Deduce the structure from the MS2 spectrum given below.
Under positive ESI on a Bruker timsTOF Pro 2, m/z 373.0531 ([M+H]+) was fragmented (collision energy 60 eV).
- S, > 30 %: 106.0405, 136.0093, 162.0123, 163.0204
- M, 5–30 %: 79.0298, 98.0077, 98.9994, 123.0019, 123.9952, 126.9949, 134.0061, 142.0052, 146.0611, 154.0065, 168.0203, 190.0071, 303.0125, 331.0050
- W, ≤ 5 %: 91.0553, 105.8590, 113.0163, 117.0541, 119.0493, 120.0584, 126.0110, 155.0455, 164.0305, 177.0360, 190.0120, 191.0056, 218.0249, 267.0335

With [M+H]+ as the ion type, we get M = 373.0531 - 1.0073 = 372.0458.
Mass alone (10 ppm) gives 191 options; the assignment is C17H13ClN4O2S, error +2.8 ppm, RDBE 13.
Top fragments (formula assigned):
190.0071 C8H4N3OS+, loss of C9H10ClNO
162.0123 C7H4N3S+, loss of C10H10ClNO2
142.0052 C6H5ClNO+, loss of C11H9N3OS
136.0093 C6H4N2S+, loss of C11H10ClN2O2
126.9949 C6H4ClO+, loss of C11H10N4OS
123.0019 C5H3N2S+, loss of C12H11ClN2O2
79.0298 C4H3N2+, loss of C13H11ClN2O2S
Taken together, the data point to CC1CN(C(=O)c2cnc(-c3ncccn3)s2)c2cccc(Cl)c2O1 (C17H13ClN4O2S).
